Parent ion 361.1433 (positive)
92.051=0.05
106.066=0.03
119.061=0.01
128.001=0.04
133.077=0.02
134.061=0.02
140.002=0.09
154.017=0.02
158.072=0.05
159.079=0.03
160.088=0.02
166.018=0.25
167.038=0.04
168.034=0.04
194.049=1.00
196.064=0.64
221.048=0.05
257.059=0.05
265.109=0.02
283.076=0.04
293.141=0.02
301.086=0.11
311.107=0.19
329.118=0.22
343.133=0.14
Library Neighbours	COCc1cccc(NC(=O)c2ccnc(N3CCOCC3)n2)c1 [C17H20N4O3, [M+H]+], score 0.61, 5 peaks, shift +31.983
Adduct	[M+H]+
Neutral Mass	360.1353
Candidate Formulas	C18H21ClN4O2 (+2.0 ppm), C17H21N4O3P (+2.5 ppm), C14H26ClFO7 (+2.5 ppm); 94 CHNOPSFCl formulas within 10 ppm
Formula	C18H21ClN4O2
Groups	amide, methoxy, benzene ring, piperidine, pyrimidine, aryl chloride
Smiles	COCc1cccc(NC(=O)c2nc(N3CCCCC3)ncc2Cl)c1
Instrument	Bruker timsTOF Pro 2
Collision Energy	40 eV
Ccs	191.7
